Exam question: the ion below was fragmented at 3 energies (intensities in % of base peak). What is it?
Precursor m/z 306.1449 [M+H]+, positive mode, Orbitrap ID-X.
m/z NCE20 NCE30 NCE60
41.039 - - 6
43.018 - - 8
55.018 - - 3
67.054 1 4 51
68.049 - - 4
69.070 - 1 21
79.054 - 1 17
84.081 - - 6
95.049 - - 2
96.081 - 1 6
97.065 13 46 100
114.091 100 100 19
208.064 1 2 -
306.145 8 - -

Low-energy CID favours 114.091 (C6H12NO+), whereas high-energy CID favours 97.065 (C6H9O+).
1. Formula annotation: C15H19N3O4
2. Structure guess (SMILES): NC(C(=O)Nc1ccc2c(c1)OCC(=O)N2)C1CCOCC1
